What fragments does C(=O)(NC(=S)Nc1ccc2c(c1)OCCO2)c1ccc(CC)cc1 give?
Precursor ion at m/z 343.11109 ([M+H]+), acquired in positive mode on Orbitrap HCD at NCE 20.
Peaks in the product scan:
- 107.08578,3
- 133.06526,30
- 150.09192,100
- 152.07124,12
